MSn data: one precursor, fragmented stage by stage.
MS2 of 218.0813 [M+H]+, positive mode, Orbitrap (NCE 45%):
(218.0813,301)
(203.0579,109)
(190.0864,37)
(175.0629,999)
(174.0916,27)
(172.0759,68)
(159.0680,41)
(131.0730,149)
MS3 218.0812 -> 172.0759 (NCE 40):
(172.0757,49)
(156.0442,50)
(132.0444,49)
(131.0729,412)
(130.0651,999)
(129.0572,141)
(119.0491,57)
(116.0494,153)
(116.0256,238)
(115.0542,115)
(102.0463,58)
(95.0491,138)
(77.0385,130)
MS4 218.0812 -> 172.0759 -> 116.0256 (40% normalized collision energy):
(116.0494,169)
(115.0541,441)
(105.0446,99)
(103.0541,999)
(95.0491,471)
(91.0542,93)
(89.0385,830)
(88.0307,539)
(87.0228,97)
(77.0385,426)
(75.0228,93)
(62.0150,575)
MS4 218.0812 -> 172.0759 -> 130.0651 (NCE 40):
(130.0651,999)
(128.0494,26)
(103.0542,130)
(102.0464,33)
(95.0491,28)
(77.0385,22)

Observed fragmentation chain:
C12H12NO3+ -(CH2O2)-> C11H10NO+ -(C2H2O)-> C9H8N+
formula	C12H11NO3
smiles	COc1ccc2nc(C)cc(C(=O)O)c2c1
